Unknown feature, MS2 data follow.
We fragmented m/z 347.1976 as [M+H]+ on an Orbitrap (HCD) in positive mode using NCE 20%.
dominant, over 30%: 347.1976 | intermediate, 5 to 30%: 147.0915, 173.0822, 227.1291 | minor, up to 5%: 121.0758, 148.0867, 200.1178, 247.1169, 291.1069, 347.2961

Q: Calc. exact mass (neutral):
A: 346.1906
Q: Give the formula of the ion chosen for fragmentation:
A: C20H23N6+
Q: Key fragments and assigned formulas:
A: 227.1291 C13H15N4+; 148.0867 C8H10N3+; 147.0915 C9H11N2+
Q: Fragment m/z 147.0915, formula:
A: C9H11N2+
Q: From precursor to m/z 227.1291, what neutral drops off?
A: C7H8N2
Q: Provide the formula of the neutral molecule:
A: C20H22N6
Q: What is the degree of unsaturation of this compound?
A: 13
Q: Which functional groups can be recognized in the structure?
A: benzene ring, pyridine, piperazine
Q: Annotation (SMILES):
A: Cc1cccc(-c2nnc(C)c(N3CCN(c4ccccn4)CC3)n2)c1
Q: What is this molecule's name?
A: 6-METHYL-3-(3-METHYLPHENYL)-5-[4-(PYRIDIN-2-YL)PIPERAZIN-1-YL]-1,2,4-TRIAZINE
